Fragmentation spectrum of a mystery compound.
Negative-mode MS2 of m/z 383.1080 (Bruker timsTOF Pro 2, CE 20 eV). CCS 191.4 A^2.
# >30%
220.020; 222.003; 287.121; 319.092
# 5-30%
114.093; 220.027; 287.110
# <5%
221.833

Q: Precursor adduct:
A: [M+HCOO]-
Q: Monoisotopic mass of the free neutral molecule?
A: 338.1100
Q: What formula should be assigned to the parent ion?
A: C17H20FN2O5S-
Q: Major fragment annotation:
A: 319.092 C16H16FN2O2S-; 222.003 C10H5FNO2S-; 114.093 C6H12NO-
Q: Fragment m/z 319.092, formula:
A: C16H16FN2O2S-
Q: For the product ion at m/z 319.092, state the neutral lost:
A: CH4O3
Q: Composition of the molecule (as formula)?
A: C16H19FN2O3S
Q: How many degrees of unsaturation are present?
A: 8
Q: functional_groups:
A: amide; benzene ring; aryl fluoride
Q: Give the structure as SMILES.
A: c1(CS(=O)CC(=O)NCC(C)C)coc(-c2cccc(F)c2)n1
